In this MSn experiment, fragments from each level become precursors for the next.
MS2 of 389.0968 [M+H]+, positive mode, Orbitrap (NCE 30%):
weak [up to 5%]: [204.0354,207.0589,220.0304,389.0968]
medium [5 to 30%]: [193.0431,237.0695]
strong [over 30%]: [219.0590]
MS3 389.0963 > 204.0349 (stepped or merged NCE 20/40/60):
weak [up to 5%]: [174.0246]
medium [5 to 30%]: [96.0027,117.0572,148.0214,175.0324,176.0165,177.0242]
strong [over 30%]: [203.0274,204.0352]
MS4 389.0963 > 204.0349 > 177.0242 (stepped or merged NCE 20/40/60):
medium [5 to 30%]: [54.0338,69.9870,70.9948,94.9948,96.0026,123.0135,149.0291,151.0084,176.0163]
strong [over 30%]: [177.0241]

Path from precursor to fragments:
C19H18FN2O4S+ -(C9H10FO3)-> C10H8N2OS+ -(CHN)-> C9H7NOS+
Molecular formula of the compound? C19H17FN2O4S. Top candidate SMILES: COc1cccc2sc(N3CC(OC(=O)COc4ccc(F)cc4)C3)nc12.
